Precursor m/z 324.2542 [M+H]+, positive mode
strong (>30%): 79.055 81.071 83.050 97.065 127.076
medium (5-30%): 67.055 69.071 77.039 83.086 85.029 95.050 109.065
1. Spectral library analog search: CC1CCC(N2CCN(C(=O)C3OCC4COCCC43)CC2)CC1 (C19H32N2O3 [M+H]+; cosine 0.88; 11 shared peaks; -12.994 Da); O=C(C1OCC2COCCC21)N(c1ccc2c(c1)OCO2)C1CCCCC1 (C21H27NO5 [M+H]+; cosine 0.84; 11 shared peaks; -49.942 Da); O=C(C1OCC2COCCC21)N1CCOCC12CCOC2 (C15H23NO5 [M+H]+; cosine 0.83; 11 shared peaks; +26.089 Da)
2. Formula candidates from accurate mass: C12H33N7OS (+0.6 ppm), C19H33NO3 (+2.7 ppm), C13H34N5O2P (+5.9 ppm), C12H30FN7O2 (+7.5 ppm); 9 CHNOPSFCl formulas within 10 ppm
3. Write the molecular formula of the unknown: C19H33NO3
4. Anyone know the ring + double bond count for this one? 4
5. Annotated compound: N-(4-tert-butylcyclohexyl)-N-methyl-hexahydro-1H-furo[3,4-c]pyran-1-carboxamide
6. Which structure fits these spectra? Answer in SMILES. O=C(C1OCC2COCCC21)N(C)C1CCC(C(C)(C)C)CC1
7. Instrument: Bruker timsTOF Pro 2
8. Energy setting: 60 eV
9. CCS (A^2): 184.4
